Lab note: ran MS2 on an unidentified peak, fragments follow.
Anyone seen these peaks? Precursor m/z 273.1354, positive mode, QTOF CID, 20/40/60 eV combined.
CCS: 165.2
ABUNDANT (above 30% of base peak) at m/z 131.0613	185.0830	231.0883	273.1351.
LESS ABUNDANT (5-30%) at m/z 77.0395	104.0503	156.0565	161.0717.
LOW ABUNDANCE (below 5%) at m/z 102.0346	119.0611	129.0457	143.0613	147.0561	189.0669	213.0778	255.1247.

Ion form [M+H]+; neutral M computed as 273.1354 - 1.0073 = 272.1281.
Even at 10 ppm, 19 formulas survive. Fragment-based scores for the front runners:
C14H16N4O2 +2.9 ppm, 100%
C9H16F4N4O +7.7 ppm, 52%
C13H20O6 +7.8 ppm, 53%
No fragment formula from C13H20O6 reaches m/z 131.0613, yet C14H16N4O2 explains it as C8H7N2+.
Since C14H16N4O2 explains more fragment intensity than any rival, it was chosen (+2.9 ppm, RDBE 9).
Proposed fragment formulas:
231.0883 C11H11N4O2+, loss of propene (C3H6)
185.0830 C10H9N4+, loss of C4H8O2
161.0717 C9H9N2O+, loss of C5H8N2O
131.0613 C8H7N2+, loss of C6H10N2O2
77.0395 C6H5+, loss of C8H12N4O2; phenyl
Fragmentation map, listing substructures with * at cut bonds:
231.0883 *c1noc(Cn2c(CO)nc3ccccc32)n1
161.0717 *Cn1c(CO)nc2ccccc21
What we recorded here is (1-{[3-(propan-2-yl)-1,2,4-oxadiazol-5-yl]methyl}-1H-1,3-benzodiazol-2-yl)methanol, with formula C14H16N4O2 and SMILES CC(C)c1noc(Cn2c(CO)nc3ccccc32)n1.
